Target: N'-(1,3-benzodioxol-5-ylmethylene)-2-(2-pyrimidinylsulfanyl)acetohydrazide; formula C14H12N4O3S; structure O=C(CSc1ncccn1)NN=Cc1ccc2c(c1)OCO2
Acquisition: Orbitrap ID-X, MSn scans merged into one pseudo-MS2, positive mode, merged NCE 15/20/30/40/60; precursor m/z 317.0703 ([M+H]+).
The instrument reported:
42.0338; 104 C2H4N+ | 44.9793; 27 CHS+ | 66.0337; 22 | 67.0415; 26 | 70.9949; 29 | 71.9901; 207 C2H2NS+
81.0446; 37 C4H5N2+ | 84.9854; 108 C2HN2S+ | 97.0395; 110 | 98.0058; 380 | 113.0166; 55 C4H5N2S+ | 125.0166; 1000 C5H5N2S+
153.0116; 856 C6H5N2OS+ | 317.0703; 76 C14H13N4O3S+
